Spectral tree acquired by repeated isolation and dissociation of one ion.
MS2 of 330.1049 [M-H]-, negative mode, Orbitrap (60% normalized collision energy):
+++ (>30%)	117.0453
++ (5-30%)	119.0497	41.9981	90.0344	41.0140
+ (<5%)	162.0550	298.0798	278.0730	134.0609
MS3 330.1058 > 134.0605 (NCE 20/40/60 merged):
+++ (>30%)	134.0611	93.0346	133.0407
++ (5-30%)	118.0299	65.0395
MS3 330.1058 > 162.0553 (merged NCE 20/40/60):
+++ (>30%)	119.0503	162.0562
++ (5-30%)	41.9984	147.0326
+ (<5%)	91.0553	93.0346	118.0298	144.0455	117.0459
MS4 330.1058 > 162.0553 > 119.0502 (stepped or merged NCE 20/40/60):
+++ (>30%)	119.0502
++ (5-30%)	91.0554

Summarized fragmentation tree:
C17H14F2N3O2- -(C9H6F2N2O)-> C8H8NO-
C17H14F2N3O2- -(C8H6F2N2)-> C9H8NO2- -(CHNO)-> C8H7O-
Q: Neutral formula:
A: C17H15F2N3O2
Q: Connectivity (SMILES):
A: CC(NC(=O)c1ccc2cncn2c1)c1cccc(OC(F)F)c1
